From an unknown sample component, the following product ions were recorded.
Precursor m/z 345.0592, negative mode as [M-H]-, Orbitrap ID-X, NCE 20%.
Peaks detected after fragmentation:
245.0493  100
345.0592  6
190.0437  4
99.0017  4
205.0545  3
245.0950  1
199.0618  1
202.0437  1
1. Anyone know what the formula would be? C14H14N6OS2
2. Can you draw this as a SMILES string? Cc1ccc(-c2nnc(SCC(=O)Nc3nccs3)n2N)cc1
